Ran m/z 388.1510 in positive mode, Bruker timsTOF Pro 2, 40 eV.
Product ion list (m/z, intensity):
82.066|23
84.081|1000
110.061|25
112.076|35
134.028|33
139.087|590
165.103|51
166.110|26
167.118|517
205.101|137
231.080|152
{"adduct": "[M+H]+", "formula": "C17H23F2N3O3S", "smiles": "C1CCC(N2CCCS2(=O)=O)CN1C(=O)NCCc1cc(F)ccc1F"}
